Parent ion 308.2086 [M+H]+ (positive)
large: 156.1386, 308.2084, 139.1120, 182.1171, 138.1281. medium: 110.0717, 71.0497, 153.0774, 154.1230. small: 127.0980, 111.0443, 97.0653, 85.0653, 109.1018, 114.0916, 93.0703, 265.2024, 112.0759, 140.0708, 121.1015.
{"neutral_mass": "307.2008", "formula": "C15H25N5O2", "smiles": "CCn1ncc(CNC(=O)N2CC(C)(C)C2C2CCCO2)n1", "instrument": "Bruker timsTOF Pro 2", "collision_energy": "20 eV", "ccs": "176.8"}
